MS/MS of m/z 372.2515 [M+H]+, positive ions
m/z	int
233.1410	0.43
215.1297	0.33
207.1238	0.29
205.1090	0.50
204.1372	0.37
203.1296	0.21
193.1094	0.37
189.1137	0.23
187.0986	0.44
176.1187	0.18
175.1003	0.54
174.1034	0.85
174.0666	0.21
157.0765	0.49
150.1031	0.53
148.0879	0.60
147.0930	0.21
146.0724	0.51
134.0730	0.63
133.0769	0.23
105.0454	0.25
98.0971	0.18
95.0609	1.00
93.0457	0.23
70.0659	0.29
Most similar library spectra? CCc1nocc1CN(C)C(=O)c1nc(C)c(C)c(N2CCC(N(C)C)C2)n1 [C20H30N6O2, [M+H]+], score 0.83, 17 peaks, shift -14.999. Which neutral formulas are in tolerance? C19H29N7O (+2.3 ppm), C18H34ClN5O (-2.6 ppm), C19H37N3S2 (+3.6 ppm), C15H35ClFN5O2 (-5.7 ppm), C12H34N7O4P (+8.7 ppm); 26 CHNOPSFCl formulas within 10 ppm. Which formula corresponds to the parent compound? C19H29N7O. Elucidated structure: Cc1n[nH]cc1CN(C)C(=O)c1nc(C)c(C)c(N2CCC(N(C)C)C2)n1. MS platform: Bruker timsTOF Pro 2. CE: 60 eV. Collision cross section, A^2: 190.8.
